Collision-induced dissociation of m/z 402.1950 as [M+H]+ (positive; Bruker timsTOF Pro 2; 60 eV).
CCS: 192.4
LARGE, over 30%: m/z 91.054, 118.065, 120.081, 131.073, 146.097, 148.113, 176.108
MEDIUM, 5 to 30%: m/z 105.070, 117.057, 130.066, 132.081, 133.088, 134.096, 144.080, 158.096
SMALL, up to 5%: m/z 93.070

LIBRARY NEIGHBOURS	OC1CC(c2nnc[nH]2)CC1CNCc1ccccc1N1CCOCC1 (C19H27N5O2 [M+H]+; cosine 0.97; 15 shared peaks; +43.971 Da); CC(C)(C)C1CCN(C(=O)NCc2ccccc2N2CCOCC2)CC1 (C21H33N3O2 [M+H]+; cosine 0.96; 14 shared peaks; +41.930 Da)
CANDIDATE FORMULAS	C22H28ClN3O2 (+1.8 ppm), C17H28FN5O3S (-4.9 ppm), C19H29ClF5N (-7.8 ppm), C20H27ClF3N3 (+7.9 ppm); 82 CHNOPSFCl formulas within 10 ppm
FORMULA	C22H28ClN3O2
FRAGMENTS	176.108 C11H14NO+, 148.113 C10H14N+, 146.097 C10H12N+, 120.081 C8H10N+, 118.065 C8H8N+
DIAGNOSTIC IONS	91.054 = benzyl/tropylium
RDBE	10
SMILES	CN(CCC(=O)NCc1ccccc1Cl)Cc1ccccc1N1CCOCC1
